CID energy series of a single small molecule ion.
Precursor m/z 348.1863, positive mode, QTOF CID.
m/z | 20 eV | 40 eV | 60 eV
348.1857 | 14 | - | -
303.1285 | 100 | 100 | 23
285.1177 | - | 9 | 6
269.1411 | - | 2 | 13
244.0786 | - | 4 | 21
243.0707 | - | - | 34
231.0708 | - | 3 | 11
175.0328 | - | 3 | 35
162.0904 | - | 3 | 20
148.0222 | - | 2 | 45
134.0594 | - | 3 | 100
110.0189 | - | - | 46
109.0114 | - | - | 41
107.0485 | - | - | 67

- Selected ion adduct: [M+H]+
- Note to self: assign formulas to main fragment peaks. 303.1285 C15H19N4OS+, 243.0707 C12H11N4S+, 231.0708 C11H11N4S+, 110.0189 C6H6S+, 109.0114 C6H5S+
- Provide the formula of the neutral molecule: C17H25N5OS
- Give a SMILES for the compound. c1c(NCC(c2cccs2)N(C)C)ncnc1N1CCCC1CO
